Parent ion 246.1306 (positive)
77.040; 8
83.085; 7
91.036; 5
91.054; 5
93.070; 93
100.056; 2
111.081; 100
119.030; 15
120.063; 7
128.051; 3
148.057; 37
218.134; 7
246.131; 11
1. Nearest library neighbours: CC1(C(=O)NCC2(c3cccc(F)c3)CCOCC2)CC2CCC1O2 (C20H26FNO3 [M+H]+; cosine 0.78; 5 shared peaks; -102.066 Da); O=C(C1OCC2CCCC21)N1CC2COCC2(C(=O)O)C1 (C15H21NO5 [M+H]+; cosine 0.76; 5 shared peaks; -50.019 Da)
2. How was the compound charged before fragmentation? [M+H-H2O]+
3. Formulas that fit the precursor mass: C12H19F2NO3 (+2.2 ppm), C8H18FN7S (+4.0 ppm), C15H18FNO2 (+6.6 ppm), C10H16F3N5 (-7.2 ppm); 7 CHNOPSFCl formulas within 10 ppm
4. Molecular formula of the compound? C12H19F2NO3
5. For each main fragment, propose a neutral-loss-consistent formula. 148.057 C6H8F2NO+; 111.081 C7H11O+; 93.070 C7H9+
6. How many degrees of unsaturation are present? 3
7. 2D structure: N(CC(CC(C)C)C(=O)O)C(=O)C1(C)CC1(F)F
8. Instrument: Bruker timsTOF Pro 2
9. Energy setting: 20 eV
10. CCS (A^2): 157.7
